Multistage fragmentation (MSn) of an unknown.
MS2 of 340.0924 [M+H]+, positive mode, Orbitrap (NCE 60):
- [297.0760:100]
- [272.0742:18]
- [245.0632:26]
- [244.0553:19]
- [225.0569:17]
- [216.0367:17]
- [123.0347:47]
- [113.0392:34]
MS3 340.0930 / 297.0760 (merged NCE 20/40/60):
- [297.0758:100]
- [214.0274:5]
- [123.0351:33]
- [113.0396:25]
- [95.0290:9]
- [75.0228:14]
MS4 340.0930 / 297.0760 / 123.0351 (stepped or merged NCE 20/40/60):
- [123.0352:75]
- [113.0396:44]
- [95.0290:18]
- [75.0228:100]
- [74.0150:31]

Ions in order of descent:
C13H10F4N7+, minus HN3 gives C13H9F4N4+
Elemental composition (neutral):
C13H9F4N7
Translate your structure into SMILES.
CNc1ncc(-c2nnnn2-c2ccc(F)cc2)c(C(F)(F)F)n1
